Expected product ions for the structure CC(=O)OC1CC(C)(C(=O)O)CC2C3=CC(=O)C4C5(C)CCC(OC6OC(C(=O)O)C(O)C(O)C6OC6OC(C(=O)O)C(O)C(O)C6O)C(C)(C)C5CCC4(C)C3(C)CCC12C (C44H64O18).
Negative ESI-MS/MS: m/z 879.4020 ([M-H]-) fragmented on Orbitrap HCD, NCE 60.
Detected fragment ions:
peak_mz <- c(59.0135, 71.0135, 72.9928, 73.0292, 75.0084, 85.0292, 87.0085, 89.0240, 95.0135, 99.0084, 101.0241, 113.0241)
relInt <- c(34, 90, 51, 15, 47, 100, 24, 11, 21, 41, 12, 81)
